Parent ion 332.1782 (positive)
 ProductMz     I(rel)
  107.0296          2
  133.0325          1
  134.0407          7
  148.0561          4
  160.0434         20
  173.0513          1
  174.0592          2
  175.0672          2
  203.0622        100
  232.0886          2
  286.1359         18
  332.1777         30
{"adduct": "[M+H]+", "neutral_mass": "331.1696", "formula": "C18H22FN3O2", "fragments": "286.1359 C16H17FN3O+, 203.0622 C11H8FN2O+, 160.0434 C9H5FN2+", "groups": "amide; benzene ring; piperidine; pyrazole; aryl fluoride", "smiles": "CCOC1CCN(C(=O)c2cc(C)n(-c3ccc(F)cc3)n2)CC1", "instrument": "Bruker timsTOF Pro 2", "collision_energy": "stepped 20/40/60 eV"}
